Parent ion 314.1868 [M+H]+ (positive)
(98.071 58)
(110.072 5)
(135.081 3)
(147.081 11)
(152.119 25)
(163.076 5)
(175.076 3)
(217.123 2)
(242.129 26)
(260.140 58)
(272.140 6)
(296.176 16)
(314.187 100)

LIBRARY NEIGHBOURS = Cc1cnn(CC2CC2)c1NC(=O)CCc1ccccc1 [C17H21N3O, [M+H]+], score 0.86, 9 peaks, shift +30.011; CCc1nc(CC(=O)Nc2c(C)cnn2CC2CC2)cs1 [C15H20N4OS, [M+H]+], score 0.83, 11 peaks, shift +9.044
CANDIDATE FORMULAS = C10H25ClFN7O (+0.7 ppm), C18H23N3O2 (+1.6 ppm), C17H28ClNO2 (-4.3 ppm), C14H29ClFNO3 (-7.9 ppm); 26 CHNOPSFCl formulas within 10 ppm
FORMULA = C18H23N3O2
SMILES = COc1cccc(CCC(=O)Nc2c(C)cnn2CC2CC2)c1
INSTRUMENT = Bruker timsTOF Pro 2
COLLISION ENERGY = 20 eV
CCS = 174.8
